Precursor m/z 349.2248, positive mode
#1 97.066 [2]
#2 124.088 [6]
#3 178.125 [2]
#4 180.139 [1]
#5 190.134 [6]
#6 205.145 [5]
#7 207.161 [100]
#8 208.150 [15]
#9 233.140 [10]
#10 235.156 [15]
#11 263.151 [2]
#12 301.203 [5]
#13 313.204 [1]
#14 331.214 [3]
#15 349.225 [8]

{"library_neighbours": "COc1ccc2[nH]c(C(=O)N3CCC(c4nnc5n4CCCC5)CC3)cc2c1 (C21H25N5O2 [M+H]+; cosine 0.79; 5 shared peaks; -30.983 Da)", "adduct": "[M+H]+", "formula": "C18H28N4O3", "fragments": "301.203 C17H25N4O+; 235.156 C12H19N4O+; 233.140 C12H17N4O+; 207.161 C11H19N4+; 205.145 C11H17N4+; 190.134 C11H16N3+; 124.088 C6H10N3+", "smiles": "O=C(C(O)C1CCOCC1)N1CCC(c2nnc3n2CCCC3)CC1", "name": "2-hydroxy-2-(oxan-4-yl)-1-(4-{5H,6H,7H,8H-[1,2,4]triazolo[4,3-a]pyridin-3-yl}piperidin-1-yl)ethan-1-one", "instrument": "Bruker timsTOF Pro 2", "collision_energy": "40 eV", "ccs": "183.0"}
